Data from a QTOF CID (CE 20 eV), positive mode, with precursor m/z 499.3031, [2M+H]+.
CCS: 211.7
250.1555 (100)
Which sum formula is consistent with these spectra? C13H19N3O2.
